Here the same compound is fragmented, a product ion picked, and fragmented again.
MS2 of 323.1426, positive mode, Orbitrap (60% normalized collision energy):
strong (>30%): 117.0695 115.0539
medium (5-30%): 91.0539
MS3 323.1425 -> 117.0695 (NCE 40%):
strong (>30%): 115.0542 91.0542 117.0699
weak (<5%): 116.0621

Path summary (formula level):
C16H23N2O3S+ -(C7H14N2O3S)-> C9H9+
Adduct: [M+H]+
Formula: C16H22N2O3S
Smiles: CCS(=O)(=O)N1CCN(C(=O)C2(c3ccccc3)CC2)CC1
